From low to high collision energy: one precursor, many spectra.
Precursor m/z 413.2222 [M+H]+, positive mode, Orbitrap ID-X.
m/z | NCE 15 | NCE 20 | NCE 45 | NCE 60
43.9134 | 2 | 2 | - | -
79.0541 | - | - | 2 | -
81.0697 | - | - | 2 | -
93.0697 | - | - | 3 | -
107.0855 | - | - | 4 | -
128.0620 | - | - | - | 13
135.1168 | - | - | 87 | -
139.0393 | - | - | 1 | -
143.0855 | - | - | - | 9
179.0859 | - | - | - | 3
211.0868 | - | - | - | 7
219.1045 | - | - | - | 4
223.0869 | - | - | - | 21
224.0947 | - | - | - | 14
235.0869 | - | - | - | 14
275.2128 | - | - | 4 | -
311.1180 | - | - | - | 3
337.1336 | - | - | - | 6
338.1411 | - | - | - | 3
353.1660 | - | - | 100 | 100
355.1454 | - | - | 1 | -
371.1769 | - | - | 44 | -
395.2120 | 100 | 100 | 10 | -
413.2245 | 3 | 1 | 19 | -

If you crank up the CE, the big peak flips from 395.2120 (C27H27N2O+) to 353.1660 (C24H21N2O+).
Fragment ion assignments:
395.2120 C27H27N2O+, 371.1769 C24H23N2O2+, 353.1660 C24H21N2O+, 235.0869 C15H11N2O+, 135.1168 C10H15+, 128.0620 C10H8+
Composition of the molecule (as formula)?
C27H28N2O2
Structure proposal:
CC(C)Oc1ccc(-n2cnc3cc(C=Cc4ccc(C(C)(C)O)cc4)ccc32)cc1
Identity:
(E)-LHF-535
